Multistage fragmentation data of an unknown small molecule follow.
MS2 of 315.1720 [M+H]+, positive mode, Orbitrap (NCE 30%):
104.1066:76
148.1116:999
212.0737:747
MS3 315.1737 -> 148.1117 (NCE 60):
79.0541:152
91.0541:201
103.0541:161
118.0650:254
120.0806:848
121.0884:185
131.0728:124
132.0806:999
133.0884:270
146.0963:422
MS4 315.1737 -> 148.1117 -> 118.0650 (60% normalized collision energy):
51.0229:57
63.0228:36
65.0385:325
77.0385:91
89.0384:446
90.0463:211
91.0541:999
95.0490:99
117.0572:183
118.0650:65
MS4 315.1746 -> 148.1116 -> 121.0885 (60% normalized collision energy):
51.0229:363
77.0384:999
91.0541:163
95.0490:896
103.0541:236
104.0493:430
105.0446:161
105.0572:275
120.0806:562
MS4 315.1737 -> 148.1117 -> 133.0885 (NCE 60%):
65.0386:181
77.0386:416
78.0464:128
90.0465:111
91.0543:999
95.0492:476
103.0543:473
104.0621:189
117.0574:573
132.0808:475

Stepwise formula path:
C15H27N2O3S+ -(C5H13NO3S)-> C10H14N+ -(C2H6)-> C8H8N+
C15H27N2O3S+ -(C5H13NO3S)-> C10H14N+ -(C2H3)-> C8H11N+
C15H27N2O3S+ -(C5H13NO3S)-> C10H14N+ -(CH3)-> C9H11N+
FORMULA	C15H26N2O3S
SMILES	CC(NCCC(C)(C)O)c1ccc(S(=O)(=O)N(C)C)cc1
NAME	4-{1-[(3-hydroxy-3-methylbutyl)amino]ethyl}-N,N-dimethylbenzene-1-sulfonamide
